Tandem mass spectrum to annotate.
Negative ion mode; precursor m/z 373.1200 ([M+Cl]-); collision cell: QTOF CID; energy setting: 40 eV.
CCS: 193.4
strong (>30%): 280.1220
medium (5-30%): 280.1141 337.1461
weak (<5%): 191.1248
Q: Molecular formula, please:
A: C16H23ClN4O2
Q: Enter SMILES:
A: NCC(=O)NCC(=O)NC1CCN(Cc2ccc(Cl)cc2)CC1
